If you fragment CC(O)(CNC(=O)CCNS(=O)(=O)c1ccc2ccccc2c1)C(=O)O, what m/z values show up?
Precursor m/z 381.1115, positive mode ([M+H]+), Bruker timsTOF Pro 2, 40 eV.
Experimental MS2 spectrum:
191.0168:100 [C10H7O2S+];127.0548:76 [C10H7+];220.0432:15 [C11H10NO2S+];120.0664:11 [C4H10NO3+];74.0603:9 [C3H8NO+];175.0221:8 [C10H7OS+];193.0142:7;155.0610:6
144.0658:4 [C6H10NO3+];156.0663:3 [C7H10NO3+];147.0265:3 [C9H7S+];84.0444:3 [C4H6NO+]
Ion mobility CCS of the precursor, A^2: 182.6
